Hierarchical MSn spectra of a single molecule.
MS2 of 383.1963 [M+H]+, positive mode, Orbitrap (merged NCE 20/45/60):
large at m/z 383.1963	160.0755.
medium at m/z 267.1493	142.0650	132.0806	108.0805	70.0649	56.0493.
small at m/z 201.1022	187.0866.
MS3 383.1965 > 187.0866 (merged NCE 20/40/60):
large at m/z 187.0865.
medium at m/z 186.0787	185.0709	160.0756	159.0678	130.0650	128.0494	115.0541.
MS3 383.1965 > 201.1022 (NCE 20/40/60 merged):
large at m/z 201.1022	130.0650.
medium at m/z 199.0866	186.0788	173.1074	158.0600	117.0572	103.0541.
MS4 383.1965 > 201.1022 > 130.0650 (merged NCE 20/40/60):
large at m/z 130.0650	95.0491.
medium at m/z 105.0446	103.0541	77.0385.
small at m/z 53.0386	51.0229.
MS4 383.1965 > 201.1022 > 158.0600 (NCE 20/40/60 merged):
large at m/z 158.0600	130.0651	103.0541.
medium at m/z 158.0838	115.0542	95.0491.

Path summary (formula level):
C22H27N2O4+ -(C11H16O3)-> C11H11N2O+
C22H27N2O4+ -(C10H14O3)-> C12H13N2O+ -(C3H5NO)-> C9H8N+
C22H27N2O4+ -(C10H14O3)-> C12H13N2O+ -(C2H5N)-> C10H8NO+
Question: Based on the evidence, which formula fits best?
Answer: C22H26N2O4
Question: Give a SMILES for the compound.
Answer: O=C(OC)C(=COC)C1CC2N(CCC23C(=O)Nc2ccccc23)CC1C=C
Question: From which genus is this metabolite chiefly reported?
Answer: Uncaria
